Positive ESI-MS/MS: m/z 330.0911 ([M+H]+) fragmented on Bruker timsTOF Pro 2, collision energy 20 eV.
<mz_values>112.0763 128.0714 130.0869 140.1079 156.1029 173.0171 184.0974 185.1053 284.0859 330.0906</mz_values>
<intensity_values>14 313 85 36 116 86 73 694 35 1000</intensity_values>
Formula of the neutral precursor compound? C15H17ClFNO4
Neutral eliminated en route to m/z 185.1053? C6H3ClFO
What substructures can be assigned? carboxylic acid, amide, benzene ring, piperidine, aryl fluoride, aryl chloride
Structure, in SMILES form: Clc1cc(F)ccc1OC(C)C(=O)N1CCC(C(=O)O)CC1
